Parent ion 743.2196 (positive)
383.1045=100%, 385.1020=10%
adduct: [2M+Na]+
neutral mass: 360.1144
formula: C18H20N2O4S
instrument: Bruker timsTOF Pro 2
collision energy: 40 eV
ccs: 269.4
